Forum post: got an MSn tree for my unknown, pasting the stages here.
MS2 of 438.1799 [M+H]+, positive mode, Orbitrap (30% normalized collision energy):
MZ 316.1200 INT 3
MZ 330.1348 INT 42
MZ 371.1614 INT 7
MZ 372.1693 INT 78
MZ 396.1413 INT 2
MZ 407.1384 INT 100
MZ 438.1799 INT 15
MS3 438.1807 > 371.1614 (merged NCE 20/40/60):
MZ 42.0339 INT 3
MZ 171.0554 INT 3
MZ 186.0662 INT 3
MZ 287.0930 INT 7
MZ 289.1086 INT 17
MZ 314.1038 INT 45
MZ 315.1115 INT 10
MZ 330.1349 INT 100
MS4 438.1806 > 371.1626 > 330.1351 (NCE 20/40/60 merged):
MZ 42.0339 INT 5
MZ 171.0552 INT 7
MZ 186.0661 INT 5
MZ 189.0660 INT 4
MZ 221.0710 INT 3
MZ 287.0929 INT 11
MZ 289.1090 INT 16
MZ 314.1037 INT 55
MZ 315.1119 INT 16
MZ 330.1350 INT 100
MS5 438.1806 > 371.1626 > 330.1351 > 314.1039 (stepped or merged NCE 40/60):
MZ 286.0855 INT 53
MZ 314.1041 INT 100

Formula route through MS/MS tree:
C22H25ClN7O+ -(CH6ClN)-> C21H19N6O+
1. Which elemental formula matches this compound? C22H24ClN7O
2. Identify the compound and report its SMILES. CNC(=O)c1ccccc1Nc1nc(Nc2ccc(N3CCNCC3)cc2)ncc1Cl
